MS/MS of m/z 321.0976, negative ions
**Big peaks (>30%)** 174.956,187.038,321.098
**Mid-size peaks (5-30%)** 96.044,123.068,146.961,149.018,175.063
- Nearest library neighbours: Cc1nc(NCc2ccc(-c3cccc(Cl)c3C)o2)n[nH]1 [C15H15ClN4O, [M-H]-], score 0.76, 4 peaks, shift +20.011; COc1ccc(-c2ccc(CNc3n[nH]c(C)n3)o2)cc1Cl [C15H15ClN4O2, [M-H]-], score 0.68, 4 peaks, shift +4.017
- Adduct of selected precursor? [M-H]-
- Best-fit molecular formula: C15H13F3N4O
- Identify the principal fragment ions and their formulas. 175.063 C8H7N4O-
- Predicted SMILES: c1(C)nc(NCc2ccc(-c3cccc(C(F)(F)F)c3)o2)n[nH]1
- Instrument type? Orbitrap ID-X
- Which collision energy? NCE 30%
